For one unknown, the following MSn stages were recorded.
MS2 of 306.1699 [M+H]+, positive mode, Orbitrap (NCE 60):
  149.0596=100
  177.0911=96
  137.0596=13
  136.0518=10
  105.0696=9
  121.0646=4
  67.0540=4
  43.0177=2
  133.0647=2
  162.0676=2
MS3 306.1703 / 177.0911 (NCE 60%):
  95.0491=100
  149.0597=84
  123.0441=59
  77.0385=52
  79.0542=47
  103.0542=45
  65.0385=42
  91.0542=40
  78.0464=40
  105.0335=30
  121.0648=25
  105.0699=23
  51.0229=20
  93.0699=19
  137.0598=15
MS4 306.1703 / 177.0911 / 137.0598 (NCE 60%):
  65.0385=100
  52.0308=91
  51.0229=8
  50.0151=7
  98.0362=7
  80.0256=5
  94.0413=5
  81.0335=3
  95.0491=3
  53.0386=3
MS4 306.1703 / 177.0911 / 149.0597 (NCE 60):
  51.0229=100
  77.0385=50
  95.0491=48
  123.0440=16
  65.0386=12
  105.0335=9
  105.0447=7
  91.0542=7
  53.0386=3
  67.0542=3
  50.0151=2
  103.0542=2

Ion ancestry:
C17H24NO4+, minus C6H11NO2 gives C11H13O2+, minus C3H4 gives C8H9O2+
C17H24NO4+, minus C6H11NO2 gives C11H13O2+, minus C2H4 gives C9H9O2+
1. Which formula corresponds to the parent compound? C17H23NO4
2. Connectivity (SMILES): CC(C)(C(=O)NC1CCOCC1)c1ccc2c(c1)OCCO2
